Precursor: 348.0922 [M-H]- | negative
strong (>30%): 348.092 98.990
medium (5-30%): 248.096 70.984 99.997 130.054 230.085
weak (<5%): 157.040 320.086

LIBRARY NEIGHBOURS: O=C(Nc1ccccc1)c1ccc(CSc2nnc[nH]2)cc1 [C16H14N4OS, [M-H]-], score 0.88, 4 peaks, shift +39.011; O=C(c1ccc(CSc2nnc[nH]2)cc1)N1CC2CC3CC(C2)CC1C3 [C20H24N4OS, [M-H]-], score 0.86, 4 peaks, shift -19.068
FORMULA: C18H15N5OS
PRECURSOR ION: C18H14N5OS-
GROUPS: amide, nitrile, thioether, benzene ring
SMILES: Cc1ccc(C#N)cc1NC(=O)c1ccc(CSc2nnc[nH]2)cc1
INSTRUMENT: Bruker timsTOF Pro 2
COLLISION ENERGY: 20/40/60 eV combined
CCS: 180.3
